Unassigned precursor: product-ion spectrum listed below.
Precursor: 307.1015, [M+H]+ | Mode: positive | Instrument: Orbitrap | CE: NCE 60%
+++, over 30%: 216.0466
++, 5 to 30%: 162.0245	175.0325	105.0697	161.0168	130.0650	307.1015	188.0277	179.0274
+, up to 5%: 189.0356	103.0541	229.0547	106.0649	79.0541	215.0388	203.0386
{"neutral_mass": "306.0939", "precursor_ion": "C17H15N4S+", "fragments": "216.0466 C10H8N4S+, 105.0697 C8H9+, 103.0541 C8H7+", "formula": "C17H14N4S", "rdbe": "13", "groups": "benzene ring, thiophene, pyrimidine", "smiles": "c1ccc(CCc2nc3nccc(-c4ccsc4)n3n2)cc1", "name": "EiM08-30574"}
